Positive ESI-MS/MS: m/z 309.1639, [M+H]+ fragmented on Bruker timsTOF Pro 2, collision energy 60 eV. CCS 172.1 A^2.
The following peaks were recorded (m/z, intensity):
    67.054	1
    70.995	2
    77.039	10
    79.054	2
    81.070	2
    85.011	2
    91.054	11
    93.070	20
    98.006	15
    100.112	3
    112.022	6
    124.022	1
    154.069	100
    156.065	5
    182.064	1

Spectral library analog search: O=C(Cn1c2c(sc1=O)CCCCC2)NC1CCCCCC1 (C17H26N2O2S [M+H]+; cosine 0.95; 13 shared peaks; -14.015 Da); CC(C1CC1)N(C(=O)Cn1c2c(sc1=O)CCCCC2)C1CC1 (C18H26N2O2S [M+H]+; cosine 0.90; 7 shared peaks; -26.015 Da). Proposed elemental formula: C16H24N2O2S. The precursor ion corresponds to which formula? C16H25N2O2S+. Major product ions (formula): 154.069 C8H12NS+; 112.022 C5H6NS+; 98.006 C4H4NS+. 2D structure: O=C(Cn1c2c(sc1=O)CCCCC2)N1CCCCCC1.
